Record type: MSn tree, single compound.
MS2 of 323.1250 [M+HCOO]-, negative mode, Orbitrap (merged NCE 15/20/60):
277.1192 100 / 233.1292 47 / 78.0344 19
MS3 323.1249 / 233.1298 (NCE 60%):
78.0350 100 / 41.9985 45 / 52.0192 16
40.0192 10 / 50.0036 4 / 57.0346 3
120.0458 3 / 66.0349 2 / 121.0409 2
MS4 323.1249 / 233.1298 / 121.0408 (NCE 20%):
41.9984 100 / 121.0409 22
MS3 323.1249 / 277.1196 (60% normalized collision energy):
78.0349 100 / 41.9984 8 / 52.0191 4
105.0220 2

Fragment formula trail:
C15H19N2O6-, minus C2H2O4 gives C13H17N2O2-, minus C7H12O gives C6H5N2O-
C15H19N2O6-, minus CH2O2 gives C14H17N2O4-
1. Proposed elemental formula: C14H18N2O4
2. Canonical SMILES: c1(C(=O)NC2CCOC(C)(C)C2)cccc(C(=O)O)n1
